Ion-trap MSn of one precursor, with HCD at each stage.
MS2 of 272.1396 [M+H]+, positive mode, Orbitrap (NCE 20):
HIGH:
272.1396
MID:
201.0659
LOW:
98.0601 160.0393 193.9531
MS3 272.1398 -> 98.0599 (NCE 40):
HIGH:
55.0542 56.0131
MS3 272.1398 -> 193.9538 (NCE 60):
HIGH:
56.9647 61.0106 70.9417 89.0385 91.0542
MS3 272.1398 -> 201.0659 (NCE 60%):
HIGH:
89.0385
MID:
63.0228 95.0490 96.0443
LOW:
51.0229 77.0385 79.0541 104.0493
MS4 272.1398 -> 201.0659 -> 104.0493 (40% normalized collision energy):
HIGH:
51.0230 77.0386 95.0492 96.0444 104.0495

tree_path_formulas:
C15H18N3O2+ -(C10H10N2O)-> C5H8NO+
C15H18N3O2+ -(C4H9N)-> C11H9N2O2+ -(C4H3NO2)-> C7H6N+
{"formula": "C15H17N3O2", "smiles": "C1CCN(C(=O)c2ccc(Cc3nnc(C)o3)cc2)C1"}
